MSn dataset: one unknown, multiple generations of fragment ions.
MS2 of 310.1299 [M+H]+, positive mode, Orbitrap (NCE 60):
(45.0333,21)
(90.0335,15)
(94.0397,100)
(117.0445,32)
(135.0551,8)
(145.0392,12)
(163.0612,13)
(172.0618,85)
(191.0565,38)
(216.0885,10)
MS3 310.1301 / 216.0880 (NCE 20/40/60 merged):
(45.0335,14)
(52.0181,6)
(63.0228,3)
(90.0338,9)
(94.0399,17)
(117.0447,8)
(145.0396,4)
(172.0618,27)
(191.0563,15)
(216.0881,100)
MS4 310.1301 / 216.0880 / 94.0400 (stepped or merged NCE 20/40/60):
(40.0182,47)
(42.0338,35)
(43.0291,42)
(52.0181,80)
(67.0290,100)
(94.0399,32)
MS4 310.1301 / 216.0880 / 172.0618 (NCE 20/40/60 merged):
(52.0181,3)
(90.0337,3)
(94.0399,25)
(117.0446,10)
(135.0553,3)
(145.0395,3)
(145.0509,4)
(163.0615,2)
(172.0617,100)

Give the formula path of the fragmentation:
C16H16N5O2+, minus C6H6O gives C10H10N5O+, minus C6H6N2O gives C4H4N3+
C16H16N5O2+, minus C6H6O gives C10H10N5O+, minus C2H4O gives C8H6N5+
Question: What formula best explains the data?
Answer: C16H15N5O2
Question: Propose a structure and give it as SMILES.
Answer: O=C(NCCOc1ccccc1)c1ccc(-n2cccn2)nn1
